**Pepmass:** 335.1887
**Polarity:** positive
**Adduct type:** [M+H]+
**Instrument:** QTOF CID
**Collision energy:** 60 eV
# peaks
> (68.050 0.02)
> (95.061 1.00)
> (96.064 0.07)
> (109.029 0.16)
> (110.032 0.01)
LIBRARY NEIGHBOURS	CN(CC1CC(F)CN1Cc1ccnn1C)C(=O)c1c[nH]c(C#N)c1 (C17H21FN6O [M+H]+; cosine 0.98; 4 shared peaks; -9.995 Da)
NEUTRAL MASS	334.1805
FORMULA	C17H23FN4O2
SMILES	Cc1occc1C(=O)N(C)CC1CC(F)CN1Cc1ccnn1C
